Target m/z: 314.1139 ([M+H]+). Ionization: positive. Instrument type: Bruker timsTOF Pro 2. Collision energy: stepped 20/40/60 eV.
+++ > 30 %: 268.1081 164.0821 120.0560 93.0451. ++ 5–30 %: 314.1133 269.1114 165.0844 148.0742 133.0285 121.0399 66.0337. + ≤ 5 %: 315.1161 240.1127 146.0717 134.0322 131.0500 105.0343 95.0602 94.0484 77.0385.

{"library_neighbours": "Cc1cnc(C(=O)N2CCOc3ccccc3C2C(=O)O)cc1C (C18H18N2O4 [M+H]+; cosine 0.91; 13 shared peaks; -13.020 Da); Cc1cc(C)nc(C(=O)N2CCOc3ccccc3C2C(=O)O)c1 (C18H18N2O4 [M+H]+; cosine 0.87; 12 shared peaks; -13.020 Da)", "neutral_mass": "313.1063", "formula": "C16H15N3O4", "smiles": "Cc1cc(C(=O)N2CCOc3ccccc3C2C(=O)O)ncn1"}
